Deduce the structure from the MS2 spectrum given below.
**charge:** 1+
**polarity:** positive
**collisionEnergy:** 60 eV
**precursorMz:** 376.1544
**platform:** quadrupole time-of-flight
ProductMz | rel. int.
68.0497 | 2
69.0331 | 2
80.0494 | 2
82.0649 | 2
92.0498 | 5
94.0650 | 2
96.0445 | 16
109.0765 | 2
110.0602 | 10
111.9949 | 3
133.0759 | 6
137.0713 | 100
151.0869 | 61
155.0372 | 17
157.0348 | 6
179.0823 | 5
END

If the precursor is [M+H]+, then M = 376.1544 - 1.0073 = 375.1471 Da.
A 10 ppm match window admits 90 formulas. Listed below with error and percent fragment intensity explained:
C13H19F2N7O4 +1.2 ppm, 100%
C16H21N7O2S -1.7 ppm, 100%
C15H25N3O6S +1.9 ppm, 100%
C18H22ClN5O2 +2.5 ppm, 100%
Coverage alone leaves C18H22ClN5O2 and C13H19F2N7O4 tied. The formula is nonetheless C18H22ClN5O2 (+2.5 ppm, RDBE 10).
Top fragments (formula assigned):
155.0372 C7H8ClN2+, loss of C11H15N3O2
151.0869 C8H11N2O+, loss of C10H12ClN3O
137.0713 C7H9N2O+, loss of C11H14ClN3O
110.0602 C6H8NO+, loss of C12H15ClN4O
96.0445 C5H6NO+, loss of C13H17ClN4O
Structural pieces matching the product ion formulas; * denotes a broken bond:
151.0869 *CCc1c(C)nc(C)[nH]c1=O
137.0713 *Cc1c(C)nc(C)[nH]c1=O
Result: 5-{3-[4-(5-chloropyridin-2-yl)piperazin-1-yl]-3-oxopropyl}-2,6-dimethyl-3,4-dihydropyrimidin-4-one | C18H22ClN5O2 | O=c1[nH]c(C)nc(C)c1CCC(=O)N1CCN(c2ccc(Cl)cn2)CC1
